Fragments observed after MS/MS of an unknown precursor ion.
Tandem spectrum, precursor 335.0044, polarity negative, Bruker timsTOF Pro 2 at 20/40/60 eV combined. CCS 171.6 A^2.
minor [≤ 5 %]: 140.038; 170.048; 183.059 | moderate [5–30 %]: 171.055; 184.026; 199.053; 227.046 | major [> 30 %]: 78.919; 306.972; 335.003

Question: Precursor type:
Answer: [M-H]-
Question: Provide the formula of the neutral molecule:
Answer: C14H13BrN2O3
Question: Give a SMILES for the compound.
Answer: CNC(=O)c1c[nH]cc1-c1cc(Br)c2c(c1)OCCO2
